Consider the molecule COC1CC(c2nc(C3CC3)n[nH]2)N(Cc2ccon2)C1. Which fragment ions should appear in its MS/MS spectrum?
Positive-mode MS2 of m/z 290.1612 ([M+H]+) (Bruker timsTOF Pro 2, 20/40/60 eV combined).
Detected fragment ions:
MZ <- c(80.051, 110.072, 149.072, 160.088, 181.098, 221.141, 290.162)
intensity <- c(22, 12, 65, 10, 100, 33, 93)
annotation <- c("C5H6N+", "C5H8N3+", "C8H9N2O+", "C9H10N3+", "C9H13N2O2+", "C11H17N4O+", "C14H20N5O2+")
